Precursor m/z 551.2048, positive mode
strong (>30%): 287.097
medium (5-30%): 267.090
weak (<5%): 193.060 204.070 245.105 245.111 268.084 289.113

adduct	[2M+Na]+
formula	C14H14F2N2O
instrument	Bruker timsTOF Pro 2
collision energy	20/40/60 eV combined
ccs	215.5
